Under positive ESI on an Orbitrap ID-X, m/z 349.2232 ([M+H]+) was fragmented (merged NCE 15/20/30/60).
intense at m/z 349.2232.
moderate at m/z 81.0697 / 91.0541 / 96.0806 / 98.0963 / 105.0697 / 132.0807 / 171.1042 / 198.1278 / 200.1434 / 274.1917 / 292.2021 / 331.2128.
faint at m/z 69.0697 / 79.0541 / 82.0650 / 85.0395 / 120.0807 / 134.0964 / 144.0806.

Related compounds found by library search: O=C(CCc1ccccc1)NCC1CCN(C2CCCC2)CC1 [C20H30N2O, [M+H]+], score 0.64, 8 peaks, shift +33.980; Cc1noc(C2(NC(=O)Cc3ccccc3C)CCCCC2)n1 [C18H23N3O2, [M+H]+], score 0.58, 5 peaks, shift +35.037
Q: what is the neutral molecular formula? C18H28N4O3
Parent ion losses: H2O (water) to 331.2128
Which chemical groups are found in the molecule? amide; alcohol; tertiary amine; urea; benzene ring; piperidine
Give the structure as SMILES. CNC(=O)NCC(=O)NCC1CCN(CC(O)c2ccccc2)CC1
